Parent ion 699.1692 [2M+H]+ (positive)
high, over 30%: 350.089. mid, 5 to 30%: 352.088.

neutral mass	349.0806
formula	C17H19NO3S2
precursor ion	C34H39N2O6S4+
fragments	350.089 C17H20NO3S2+
instrument	Bruker timsTOF Pro 2
collision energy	40 eV
ccs	244.3
